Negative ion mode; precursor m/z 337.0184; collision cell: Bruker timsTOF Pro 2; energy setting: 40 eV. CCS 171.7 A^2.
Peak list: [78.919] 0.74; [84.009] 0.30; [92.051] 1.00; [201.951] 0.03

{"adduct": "[M-H]-", "formula": "C14H15BrN2O3", "fragments": "201.951 C6H5BrNO2-; 92.051 C6H6N-; 84.009 C3H2NO2-; 78.919 Br-", "smiles": "Cc1cc(Br)oc1C(=O)NC(CO)Cc1ccncc1", "name": "5-bromo-N-[1-hydroxy-3-(pyridin-4-yl)propan-2-yl]-3-methylfuran-2-carboxamide"}
